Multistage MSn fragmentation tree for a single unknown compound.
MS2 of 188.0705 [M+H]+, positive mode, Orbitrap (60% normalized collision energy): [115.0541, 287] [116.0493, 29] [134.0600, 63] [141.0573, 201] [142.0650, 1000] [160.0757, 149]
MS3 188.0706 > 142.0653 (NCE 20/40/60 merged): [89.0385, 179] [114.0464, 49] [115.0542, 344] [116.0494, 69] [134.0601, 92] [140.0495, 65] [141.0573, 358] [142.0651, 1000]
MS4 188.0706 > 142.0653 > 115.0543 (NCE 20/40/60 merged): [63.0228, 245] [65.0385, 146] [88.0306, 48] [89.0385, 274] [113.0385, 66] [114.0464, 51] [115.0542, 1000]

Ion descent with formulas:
C11H10NO2+ -(CH2O2)-> C10H8N+ -(CHN)-> C9H7+
1. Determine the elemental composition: C11H9NO2
2. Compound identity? Quinolin-8-yl-acetic acid
3. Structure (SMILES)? c1ccc(CC(=O)O)c2ncccc12
